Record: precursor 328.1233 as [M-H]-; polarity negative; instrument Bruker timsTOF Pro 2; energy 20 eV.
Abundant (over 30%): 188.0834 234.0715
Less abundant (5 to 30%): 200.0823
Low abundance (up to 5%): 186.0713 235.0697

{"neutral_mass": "329.1310", "precursor_ion": "C16H18N5OS-", "fragments": "234.0715 C11H12N3OS-, 200.0823 C11H10N3O-, 188.0834 C10H10N3O-", "formula": "C16H19N5OS", "rdbe": "10", "groups": "amide; thioether; benzene ring; imidazole", "smiles": "CSCc1nc2ccccc2n1CC(=O)NCc1nc[nH]c1C"}
